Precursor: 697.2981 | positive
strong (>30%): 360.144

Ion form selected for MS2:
[2M+Na]+
Which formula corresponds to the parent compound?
C18H19N5O2
MS2 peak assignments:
360.144 C18H19N5NaO2+
Instrument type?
Bruker timsTOF Pro 2
Energy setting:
20 eV
Collision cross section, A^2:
257.2
